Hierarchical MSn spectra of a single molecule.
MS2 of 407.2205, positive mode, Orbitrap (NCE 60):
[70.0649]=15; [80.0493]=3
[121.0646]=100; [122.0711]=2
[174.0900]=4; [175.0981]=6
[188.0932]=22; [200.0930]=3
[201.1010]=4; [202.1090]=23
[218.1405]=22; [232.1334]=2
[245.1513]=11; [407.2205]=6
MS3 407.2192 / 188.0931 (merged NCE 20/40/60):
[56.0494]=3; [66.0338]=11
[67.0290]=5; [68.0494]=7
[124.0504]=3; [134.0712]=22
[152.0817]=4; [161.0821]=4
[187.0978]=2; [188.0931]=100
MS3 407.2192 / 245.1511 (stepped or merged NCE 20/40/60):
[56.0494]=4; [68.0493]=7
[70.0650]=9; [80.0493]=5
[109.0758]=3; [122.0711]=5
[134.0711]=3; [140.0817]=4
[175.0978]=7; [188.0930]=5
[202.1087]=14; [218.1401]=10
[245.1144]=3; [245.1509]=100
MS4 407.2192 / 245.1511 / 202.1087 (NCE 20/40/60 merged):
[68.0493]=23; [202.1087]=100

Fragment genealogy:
C22H27N6O2+, minus C13H17NO2 gives C9H10N5+
C22H27N6O2+, minus C10H10O2 gives C12H17N6+, minus C2H5N gives C10H12N5+
1. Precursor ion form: [M+H]+
2. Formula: C22H26N6O2
3. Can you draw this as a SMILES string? COc1ccc(CCC(=O)N2CCN(c3cnn4c(C5CC5)nnc4c3)CC2)cc1
4. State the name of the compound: 1-(4-{3-CYCLOPROPYL-[1,2,4]TRIAZOLO[4,3-B]PYRIDAZIN-7-YL}PIPERAZIN-1-YL)-3-(4-METHOXYPHENYL)PROPAN-1-ONE
